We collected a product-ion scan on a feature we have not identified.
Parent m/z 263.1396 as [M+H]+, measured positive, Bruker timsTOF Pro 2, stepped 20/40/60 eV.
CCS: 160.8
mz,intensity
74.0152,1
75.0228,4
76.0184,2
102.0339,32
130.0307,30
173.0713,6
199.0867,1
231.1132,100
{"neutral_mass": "262.1317", "precursor_ion": "C14H19N2O3+", "fragments": "231.1132 C13H15N2O2+, 130.0307 C8H4NO+, 102.0339 C7H4N+", "neutral_losses": "CH4O (methanol) to 231.1132", "formula": "C14H18N2O3", "rdbe": "7", "groups": "amide, methoxy, nitrile, benzene ring", "name": "3-cyano-N,N-bis(2-methoxyethyl)benzamide", "smiles": "COCCN(CCOC)C(=O)c1cccc(C#N)c1"}
